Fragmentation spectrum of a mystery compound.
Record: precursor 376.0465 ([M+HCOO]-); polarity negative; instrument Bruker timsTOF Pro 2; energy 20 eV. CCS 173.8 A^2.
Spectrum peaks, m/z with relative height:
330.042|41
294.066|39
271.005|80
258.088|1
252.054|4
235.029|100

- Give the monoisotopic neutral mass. 331.0490
- What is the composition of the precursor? C14H16Cl2N3O5-
- Peak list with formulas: 330.042 C13H14Cl2N3O3-, 294.066 C13H13ClN3O3-, 271.005 C11H9Cl2N2O2-, 252.054 C11H11ClN3O2-, 235.029 C11H8ClN2O2-
- Write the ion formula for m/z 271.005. C11H9Cl2N2O2-
- Which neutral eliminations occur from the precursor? CH2O2 (formic acid from the adduct) to 330.042
- Chemical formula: C13H15Cl2N3O3
- Rings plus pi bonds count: 7
- Which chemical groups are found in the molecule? amide; alcohol; pyridine; piperidine; aryl chloride
- Can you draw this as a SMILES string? NC(=O)CC1(O)CCCN(C(=O)c2c(Cl)cncc2Cl)C1
- Name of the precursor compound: 2-[1-(3,5-dichloropyridine-4-carbonyl)-3-hydroxypiperidin-3-yl]acetamide
